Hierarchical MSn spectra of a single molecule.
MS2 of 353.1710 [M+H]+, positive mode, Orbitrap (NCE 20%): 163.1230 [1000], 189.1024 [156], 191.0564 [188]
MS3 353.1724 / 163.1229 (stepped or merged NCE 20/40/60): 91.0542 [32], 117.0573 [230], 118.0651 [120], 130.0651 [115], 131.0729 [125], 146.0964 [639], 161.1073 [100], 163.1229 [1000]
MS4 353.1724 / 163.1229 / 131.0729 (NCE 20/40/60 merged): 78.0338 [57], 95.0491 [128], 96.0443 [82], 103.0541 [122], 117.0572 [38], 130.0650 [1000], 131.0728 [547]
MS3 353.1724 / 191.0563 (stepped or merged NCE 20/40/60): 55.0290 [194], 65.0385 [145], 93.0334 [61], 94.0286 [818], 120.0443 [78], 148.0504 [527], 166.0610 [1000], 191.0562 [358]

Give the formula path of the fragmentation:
C18H21N6O2+, minus C8H6N4O2 gives C10H15N2+, minus CH6N gives C9H9N+
C18H21N6O2+, minus C10H14N2 gives C8H7N4O2+
- What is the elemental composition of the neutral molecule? C18H20N6O2
- Structure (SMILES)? O=C(NCc1nc(-c2ccco2)n[nH]1)N1CCC(c2ccccn2)CC1
